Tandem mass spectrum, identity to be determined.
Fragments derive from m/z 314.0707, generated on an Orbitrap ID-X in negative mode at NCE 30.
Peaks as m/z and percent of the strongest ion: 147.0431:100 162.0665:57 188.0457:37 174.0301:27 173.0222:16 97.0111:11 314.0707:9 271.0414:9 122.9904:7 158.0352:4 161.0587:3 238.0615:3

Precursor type [M-H]-; M(neutral) = 314.0707 + 1.0073 = 315.0780 Da.
There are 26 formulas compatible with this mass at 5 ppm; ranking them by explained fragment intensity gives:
C14H13N5O2S -3.2 ppm, 100%
C11H11F2N5O4 +0.2 ppm, 90%
C16H14ClN3O2 +1.7 ppm, 90%
C15H14N3O3P +2.2 ppm, 90%
C14H10FN5O3 +3.8 ppm, 90%
The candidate C14H13N5O2S wins on explained fragment intensity; error -3.2 ppm, RDBE 11.
Fragment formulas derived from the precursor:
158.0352 C8H4N3O-, loss of C6H8N2OS
122.9904 C6H3OS-, loss of C8H9N5O
97.0111 C5H5S-, loss of C9H7N5O2
Structural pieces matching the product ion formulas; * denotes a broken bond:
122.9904 *C(=O)Cc1cccs1
97.0111 *Cc1cccs1
Hence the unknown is c1csc(CC(=O)Nc2cc(OC)cc(-n3cnnn3)c2)c1, corresponding to C14H13N5O2S.
